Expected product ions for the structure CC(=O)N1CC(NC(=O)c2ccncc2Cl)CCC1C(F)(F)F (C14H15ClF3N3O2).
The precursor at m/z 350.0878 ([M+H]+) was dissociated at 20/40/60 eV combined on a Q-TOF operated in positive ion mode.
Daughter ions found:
      m/e     Abund assignment
-----------------------------
   85.045         3
   98.022         3  C2H3F3N+
  105.051         2   C5H7F2+
  110.022         2  C3H3F3N+
  111.995         5
  114.011         4
  124.037         4  C4H5F3N+
  132.062         5  C6H8F2N+
  139.990         9 C6H3ClNO+
  152.068        96  C6H9F3N+
  157.017         9 C6H6ClN2O+
  308.077       100 C12H14ClF3N3O+
  350.088        15 C14H16ClF3N3O2+
Collision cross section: 172.6
